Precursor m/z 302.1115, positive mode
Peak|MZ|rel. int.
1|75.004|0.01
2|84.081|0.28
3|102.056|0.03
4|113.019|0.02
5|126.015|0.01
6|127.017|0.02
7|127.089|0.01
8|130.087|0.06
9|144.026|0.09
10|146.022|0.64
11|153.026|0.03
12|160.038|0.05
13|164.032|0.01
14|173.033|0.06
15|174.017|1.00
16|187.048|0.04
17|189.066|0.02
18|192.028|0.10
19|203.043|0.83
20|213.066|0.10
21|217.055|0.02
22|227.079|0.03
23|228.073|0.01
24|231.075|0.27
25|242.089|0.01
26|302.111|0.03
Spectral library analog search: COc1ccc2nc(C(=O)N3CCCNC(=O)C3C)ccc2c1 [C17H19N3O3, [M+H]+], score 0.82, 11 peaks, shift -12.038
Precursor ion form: [M+H]+
Suggest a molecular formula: C13H14F3N3O2
Main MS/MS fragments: 231.075 C10H10F3N2O+; 203.043 C8H6F3N2O+; 174.017 C7H3F3NO+; 146.022 C6H3F3N+; 84.081 C5H10N+
Degree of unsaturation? 7
What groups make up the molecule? amide, lactam, pyridine, trifluoromethyl
Which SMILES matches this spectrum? CC1C(=O)NCCCN1C(=O)c1cccc(C(F)(F)F)n1
Instrument: Bruker timsTOF Pro 2
Energy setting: 40 eV
Collision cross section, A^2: 162.4
